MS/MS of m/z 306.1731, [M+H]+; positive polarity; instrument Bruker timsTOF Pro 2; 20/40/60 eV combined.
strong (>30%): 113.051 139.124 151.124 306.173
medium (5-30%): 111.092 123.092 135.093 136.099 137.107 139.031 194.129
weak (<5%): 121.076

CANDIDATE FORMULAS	C15H20FN5O (+2.1 ppm), C15H28FNS2 (+3.6 ppm), C18H19N5 (+5.8 ppm), C10H20F5N5 (+6.3 ppm), C12H24FN5OS (-9.0 ppm); 16 CHNOPSFCl formulas within 10 ppm
FORMULA	C15H20FN5O
FRAGMENTS	139.124 C8H15N2+, 123.092 C7H11N2+, 113.051 C5H6FN2+
SMILES	CCc1nn(C)c(CC)c1CNC(=O)Nc1ccncc1F
